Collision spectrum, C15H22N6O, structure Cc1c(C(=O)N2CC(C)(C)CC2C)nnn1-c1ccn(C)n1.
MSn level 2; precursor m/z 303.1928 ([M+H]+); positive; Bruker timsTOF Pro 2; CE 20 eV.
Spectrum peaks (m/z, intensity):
strong (>30%): 164.082 [C8H10N3O+]
medium (5-30%): 112.113 [C7H14N+] 122.072 136.087 150.128 162.067 [C8H8N3O+] 275.188 303.193 [C15H23N6O+]
weak (<5%): 109.076 178.124 247.192 257.177
CCS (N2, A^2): 174.0
